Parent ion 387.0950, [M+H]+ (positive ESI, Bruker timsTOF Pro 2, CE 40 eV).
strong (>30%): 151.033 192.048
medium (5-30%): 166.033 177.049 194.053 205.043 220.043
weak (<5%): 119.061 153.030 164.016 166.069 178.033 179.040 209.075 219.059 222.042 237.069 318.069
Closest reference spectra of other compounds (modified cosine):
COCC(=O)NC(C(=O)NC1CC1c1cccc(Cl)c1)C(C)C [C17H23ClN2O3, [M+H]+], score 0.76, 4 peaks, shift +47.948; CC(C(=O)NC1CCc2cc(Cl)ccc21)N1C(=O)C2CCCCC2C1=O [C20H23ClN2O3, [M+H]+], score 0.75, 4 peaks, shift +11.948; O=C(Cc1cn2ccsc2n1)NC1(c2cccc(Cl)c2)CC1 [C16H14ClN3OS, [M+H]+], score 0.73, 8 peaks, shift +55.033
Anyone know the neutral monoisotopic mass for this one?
386.0871
Formula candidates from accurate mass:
C18H18N4O2S2 (+1.6 ppm), C14H18N4O7S (-4.9 ppm), C13H24FN2O4PS2 (-5.7 ppm); 185 CHNOPSFCl formulas within 10 ppm
What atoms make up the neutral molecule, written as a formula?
C18H18N4O2S2
Label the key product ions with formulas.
220.043 C11H10NO2S+; 205.043 C10H9N2OS+; 192.048 C10H10NOS+; 177.049 C9H9N2S+; 151.033 C7H7N2S+
Which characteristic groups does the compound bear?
amide, thioether, benzene ring, thiophene, imidazole
Structure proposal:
c1(SC(C)C(=O)Nc2sc3c(c2C(N)=O)CCC3)nc2ccccc2[nH]1
